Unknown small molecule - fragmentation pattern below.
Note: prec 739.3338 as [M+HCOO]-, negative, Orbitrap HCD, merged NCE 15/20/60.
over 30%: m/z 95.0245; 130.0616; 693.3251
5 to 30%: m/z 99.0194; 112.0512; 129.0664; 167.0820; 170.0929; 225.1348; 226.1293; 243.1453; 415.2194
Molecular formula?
C33H43FN10O6
Resolved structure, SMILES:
NC(=O)C(Cc1c[nH]c2ccccc12)NC(=O)CNC(=O)C(CCCN=C(N)N)NC(=O)C1CC(O)CN1C(=O)C(N)Cc1ccc(F)cc1
Name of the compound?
Nemifitide
